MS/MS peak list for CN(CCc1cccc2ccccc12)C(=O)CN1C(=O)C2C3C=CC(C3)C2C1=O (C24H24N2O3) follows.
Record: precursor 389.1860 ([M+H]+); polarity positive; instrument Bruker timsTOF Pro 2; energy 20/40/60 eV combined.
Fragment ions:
155.086  100 [C12H11+], 323.141  71 [C19H19N2O3+], 389.187  30 [C24H25N2O3+], 153.071  12 [C12H9+], 154.078  6 [C12H10+], 110.024  5 [C5H4NO2+], 129.071  4 [C10H9+], 115.055  3
Collision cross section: 184.6
